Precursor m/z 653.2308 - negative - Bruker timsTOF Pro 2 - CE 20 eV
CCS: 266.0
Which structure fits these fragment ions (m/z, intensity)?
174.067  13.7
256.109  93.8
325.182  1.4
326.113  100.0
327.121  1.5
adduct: [2M-H]-
formula: C15H16F3N3O2
smiles: Cc1ccc(-c2noc(N3CCC(O)(C(F)(F)F)CC3)n2)cc1
